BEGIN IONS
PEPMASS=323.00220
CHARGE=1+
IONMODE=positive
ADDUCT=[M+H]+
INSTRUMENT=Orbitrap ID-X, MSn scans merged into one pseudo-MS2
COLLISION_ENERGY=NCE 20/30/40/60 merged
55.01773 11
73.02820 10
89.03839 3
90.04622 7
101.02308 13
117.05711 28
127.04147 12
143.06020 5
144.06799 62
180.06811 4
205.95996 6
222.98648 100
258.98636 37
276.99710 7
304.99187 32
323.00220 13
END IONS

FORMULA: C13H11BrN2O3
SMILES: c1cnc2c(NC(=O)CCC(=O)O)ccc(Br)c2c1
